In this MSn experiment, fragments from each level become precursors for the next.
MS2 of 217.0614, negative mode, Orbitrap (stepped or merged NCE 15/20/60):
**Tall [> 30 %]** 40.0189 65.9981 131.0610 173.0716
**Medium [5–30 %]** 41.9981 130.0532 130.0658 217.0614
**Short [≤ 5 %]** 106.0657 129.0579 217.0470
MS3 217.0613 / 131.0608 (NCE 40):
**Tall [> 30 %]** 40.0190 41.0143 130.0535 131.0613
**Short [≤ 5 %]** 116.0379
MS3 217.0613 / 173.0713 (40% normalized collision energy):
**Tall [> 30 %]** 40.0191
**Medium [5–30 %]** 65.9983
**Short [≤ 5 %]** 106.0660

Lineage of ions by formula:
C11H9N2O3-, minus C3H2O3 gives C8H7N2-
C11H9N2O3-, minus CO2 gives C10H9N2O-
{"adduct": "[M-H]-", "formula": "C11H10N2O3", "smiles": "Cc1ccc(-n2[nH]c(C(=O)O)cc2=O)cc1"}
